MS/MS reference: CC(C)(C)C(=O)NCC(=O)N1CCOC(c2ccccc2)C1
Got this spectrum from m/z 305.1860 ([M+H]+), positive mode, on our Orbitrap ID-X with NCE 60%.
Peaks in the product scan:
57.070 ... 100 (C4H9+)
164.107 ... 22 (C10H14NO+)
91.054 ... 10 (C7H7+)
120.080 ... 10 (C8H10N+)
105.070 ... 10 (C8H9+)
119.073 ... 9 (C8H9N+)
129.070 ... 8 (C10H9+)
146.096 ... 6 (C10H12N+)
118.065 ... 5 (C8H8N+)
117.070 ... 4 (C9H9+)
114.091 ... 3 (C6H12NO+)
103.054 ... 3 (C8H7+)
131.073 ... 2 (C9H9N+)
117.057 ... 2 (C8H7N+)
